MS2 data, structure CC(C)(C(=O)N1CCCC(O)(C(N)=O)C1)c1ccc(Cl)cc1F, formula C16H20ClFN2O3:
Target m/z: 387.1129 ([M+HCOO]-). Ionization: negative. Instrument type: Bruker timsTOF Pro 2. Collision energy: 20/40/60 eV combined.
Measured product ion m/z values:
- +++ [over 30%]: 341.1080 [C16H19ClFN2O3-] 321.1011 [C16H18ClN2O3-] 125.0719 [C6H9N2O-]
- ++ [5 to 30%]: 233.0480 [C12H10ClN2O-] 194.0380 [C10H9ClNO-] 171.0381 [C9H9ClF-] 135.0617 [C9H8F-] 169.0626 276.0800 [C15H15ClNO2-]
- + [up to 5%]: 261.0549 141.0653 [C6H9N2O2-] 98.0603 [C5H8NO-]
CCS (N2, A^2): 182.2
